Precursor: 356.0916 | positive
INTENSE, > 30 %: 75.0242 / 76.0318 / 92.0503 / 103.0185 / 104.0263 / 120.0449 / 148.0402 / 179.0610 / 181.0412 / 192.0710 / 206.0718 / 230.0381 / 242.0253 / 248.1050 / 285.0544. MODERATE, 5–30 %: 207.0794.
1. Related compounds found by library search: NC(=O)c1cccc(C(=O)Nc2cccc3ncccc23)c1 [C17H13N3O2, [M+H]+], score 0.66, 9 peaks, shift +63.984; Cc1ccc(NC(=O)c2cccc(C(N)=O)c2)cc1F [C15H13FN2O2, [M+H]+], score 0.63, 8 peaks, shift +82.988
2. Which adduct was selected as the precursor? [M+H]+
3. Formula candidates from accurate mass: C17H14ClN5O2 (+2.0 ppm), C17H13F4NO3 (+3.3 ppm), C13H20Cl2FN3O3 (-6.3 ppm), C12H11F6N5O (-6.9 ppm), C10H19ClN5O5P (+8.7 ppm); 113 CHNOPSFCl formulas within 10 ppm
4. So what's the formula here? C17H14ClN5O2
5. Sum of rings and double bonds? 13
6. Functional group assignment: amide; benzene ring; aryl chloride
7. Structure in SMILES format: Cc1nc(-c2ccc(NC(=O)c3cccc(C(N)=O)c3)cc2Cl)n[nH]1
8. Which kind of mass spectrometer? Bruker timsTOF Pro 2
9. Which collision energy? 60 eV
10. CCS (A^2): 181.9
